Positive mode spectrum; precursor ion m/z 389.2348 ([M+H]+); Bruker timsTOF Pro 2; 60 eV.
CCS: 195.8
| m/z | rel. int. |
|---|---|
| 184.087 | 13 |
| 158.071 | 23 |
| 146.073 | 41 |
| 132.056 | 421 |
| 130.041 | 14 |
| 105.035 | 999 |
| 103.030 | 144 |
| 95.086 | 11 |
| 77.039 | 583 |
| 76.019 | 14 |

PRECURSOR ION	C24H29N4O+
DIAGNOSTIC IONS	105.035 = benzoyl, 77.039 = phenyl
FORMULA	C24H28N4O
SMILES	N#Cc1ccc(N2CCC(C3CCCCCN3C(=O)c3ccccc3)CC2)nc1
NAME	6-[4-(1-benzoylazepan-2-yl)piperidin-1-yl]pyridine-3-carbonitrile
